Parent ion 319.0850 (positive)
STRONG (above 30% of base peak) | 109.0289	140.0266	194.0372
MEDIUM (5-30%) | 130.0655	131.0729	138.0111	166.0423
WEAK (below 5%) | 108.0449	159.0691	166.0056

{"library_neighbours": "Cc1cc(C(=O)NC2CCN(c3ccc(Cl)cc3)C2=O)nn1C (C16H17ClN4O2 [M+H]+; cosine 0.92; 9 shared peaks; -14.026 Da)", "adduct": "[M+H]+", "neutral_mass": "318.0771", "formula": "C16H15ClN2O3", "fragments": "194.0372 C10H9ClNO+, 140.0266 C7H7ClN+, 109.0289 C6H5O2+", "smiles": "Cc1ccc(C(=O)NC2CCN(c3ccccc3Cl)C2=O)o1", "name": "N-[1-(2-chlorophenyl)-2-oxopyrrolidin-3-yl]-5-methylfuran-2-carboxamide", "instrument": "Bruker timsTOF Pro 2", "collision_energy": "40 eV", "ccs": "170.9"}
